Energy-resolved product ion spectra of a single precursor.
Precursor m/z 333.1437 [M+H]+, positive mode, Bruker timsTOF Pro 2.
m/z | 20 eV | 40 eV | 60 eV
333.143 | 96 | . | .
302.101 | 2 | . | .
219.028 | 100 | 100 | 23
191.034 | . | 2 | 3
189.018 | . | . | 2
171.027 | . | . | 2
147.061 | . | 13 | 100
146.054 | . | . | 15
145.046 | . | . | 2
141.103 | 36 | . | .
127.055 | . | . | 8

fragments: 219.028 C12H8FOS+, 141.103 C7H13N2O+
formula: C18H21FN2OS
smiles: CNCC1CCN(C(=O)c2cc(C)c(-c3ccc(F)cc3)s2)C1
